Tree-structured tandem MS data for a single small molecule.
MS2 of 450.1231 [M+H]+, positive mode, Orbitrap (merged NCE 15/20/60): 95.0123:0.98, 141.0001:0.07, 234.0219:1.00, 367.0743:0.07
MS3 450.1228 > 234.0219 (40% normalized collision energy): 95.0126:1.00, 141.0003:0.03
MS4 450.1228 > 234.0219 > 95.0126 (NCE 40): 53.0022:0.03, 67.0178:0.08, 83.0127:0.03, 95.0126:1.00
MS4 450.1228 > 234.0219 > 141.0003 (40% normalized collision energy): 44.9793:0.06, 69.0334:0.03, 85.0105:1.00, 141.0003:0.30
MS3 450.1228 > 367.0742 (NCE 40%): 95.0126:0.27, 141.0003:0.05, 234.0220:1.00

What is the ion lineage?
C22H20N5O4S+ -(C11H12N4O)-> C11H8NO3S+ -(C6H5NOS)-> C5H3O2+
C22H20N5O4S+ -(C3H5N3)-> C19H15N2O4S+
{"formula": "C22H19N5O4S", "smiles": "Cc1cc(NC(=O)c2ccco2)sc1C(=O)NC(C(=O)Nc1cn[nH]c1)c1ccccc1"}
